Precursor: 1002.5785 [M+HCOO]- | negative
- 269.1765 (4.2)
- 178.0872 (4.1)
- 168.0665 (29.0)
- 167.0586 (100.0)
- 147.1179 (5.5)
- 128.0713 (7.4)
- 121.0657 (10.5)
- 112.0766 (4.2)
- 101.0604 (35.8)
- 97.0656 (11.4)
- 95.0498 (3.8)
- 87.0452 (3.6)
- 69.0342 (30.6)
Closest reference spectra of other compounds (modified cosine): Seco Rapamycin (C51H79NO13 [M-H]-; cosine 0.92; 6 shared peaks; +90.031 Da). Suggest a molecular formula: C53H83NO14. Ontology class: Macrolide lactams. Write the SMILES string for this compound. COC1CC2CCC(C)C(O)(O2)C(=O)C(=O)N2CCCCC2C(=O)OC(C(C)CC2CCC(OCCO)C(OC)C2)CC(=O)C(C)C=C(C)C(O)C(OC)C(=O)C(C)CC(C)C=CC=CC=C1C. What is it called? 001, RAD. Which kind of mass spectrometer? Orbitrap ID-X. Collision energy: NCE 60%.
